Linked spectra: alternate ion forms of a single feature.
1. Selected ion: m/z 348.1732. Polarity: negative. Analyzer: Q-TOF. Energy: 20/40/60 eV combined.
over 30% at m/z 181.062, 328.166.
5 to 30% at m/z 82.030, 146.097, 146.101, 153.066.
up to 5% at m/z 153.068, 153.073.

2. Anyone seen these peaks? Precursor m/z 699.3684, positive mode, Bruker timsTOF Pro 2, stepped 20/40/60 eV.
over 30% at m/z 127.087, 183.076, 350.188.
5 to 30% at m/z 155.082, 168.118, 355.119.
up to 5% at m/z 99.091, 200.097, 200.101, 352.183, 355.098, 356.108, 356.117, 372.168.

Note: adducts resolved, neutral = 349.1805 from 348.1732 as [M-H]-; 349.1806 from 699.3684 as [2M+H]+.
{"formula": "C18H24FN3O3", "fragments": "from the [M-H]- precursor, 328.166 C18H22N3O3-; 181.062 C8H9N2O3-; 153.066 C7H9N2O2-; 146.097 C10H12N-; 82.030 C4H4NO-", "smiles": "CCN1CCN(CC(=O)NCC(C)(C)c2ccccc2F)C(=O)C1=O"}
